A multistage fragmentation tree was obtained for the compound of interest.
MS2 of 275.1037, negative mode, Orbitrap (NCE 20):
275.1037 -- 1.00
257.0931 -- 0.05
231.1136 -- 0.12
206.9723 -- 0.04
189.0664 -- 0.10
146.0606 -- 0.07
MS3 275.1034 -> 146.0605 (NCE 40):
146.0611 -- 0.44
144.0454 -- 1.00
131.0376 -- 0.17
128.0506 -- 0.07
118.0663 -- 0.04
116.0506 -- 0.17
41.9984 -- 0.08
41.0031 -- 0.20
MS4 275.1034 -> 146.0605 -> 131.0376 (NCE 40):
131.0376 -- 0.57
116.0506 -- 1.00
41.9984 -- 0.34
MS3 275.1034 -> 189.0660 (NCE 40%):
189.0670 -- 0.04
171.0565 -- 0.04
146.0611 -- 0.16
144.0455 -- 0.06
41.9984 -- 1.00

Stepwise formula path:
C14H15N2O4- -(C5H7NO3)-> C9H8NO- -(CH3)-> C8H5NO-
C14H15N2O4- -(C4H6O2)-> C10H9N2O2-
adduct: [M-H]-
formula: C14H16N2O4
smiles: O=C(O)CCCNC(=O)c1ccc2c(c1)CCC(=O)N2
